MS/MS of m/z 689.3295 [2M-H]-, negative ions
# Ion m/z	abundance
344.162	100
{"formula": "C18H23N3O4", "fragments": "344.162 C18H22N3O4-", "instrument": "Bruker timsTOF Pro 2", "collision_energy": "20 eV", "ccs": "268.0"}
